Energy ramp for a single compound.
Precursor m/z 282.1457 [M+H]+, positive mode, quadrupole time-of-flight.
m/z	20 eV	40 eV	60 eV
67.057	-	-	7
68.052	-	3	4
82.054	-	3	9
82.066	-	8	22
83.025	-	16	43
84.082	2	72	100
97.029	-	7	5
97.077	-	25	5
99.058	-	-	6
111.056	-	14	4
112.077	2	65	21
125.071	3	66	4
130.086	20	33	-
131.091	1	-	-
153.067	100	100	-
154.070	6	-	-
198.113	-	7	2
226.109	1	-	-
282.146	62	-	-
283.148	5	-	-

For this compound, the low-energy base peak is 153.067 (C7H9N2O2+) and the high-energy base peak is 84.082 (C5H10N+).
FRAGMENTS	153.067 C7H9N2O2+, 130.086 C6H12NO2+, 125.071 C6H9N2O+, 112.077 C6H10NO+, 111.056 C5H7N2O+, 97.077 C5H9N2+, 84.082 C5H10N+, 83.025 C3H3N2O+
FORMULA	C13H19N3O4
SMILES	Cc1noc(CCCC(=O)N2CCC(C)(C(=O)O)C2)n1
